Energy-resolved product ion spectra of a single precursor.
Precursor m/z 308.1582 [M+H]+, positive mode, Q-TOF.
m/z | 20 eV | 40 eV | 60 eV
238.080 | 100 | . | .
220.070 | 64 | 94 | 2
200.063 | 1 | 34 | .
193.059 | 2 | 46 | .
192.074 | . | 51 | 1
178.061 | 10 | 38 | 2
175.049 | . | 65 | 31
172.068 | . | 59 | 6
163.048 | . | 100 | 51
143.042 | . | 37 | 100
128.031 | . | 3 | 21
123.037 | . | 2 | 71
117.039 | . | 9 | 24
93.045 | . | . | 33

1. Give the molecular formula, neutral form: C13H20F3N3O2
2. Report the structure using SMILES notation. CCC(C)(C)NC(=O)Cn1cc(CCO)c(C(F)(F)F)n1
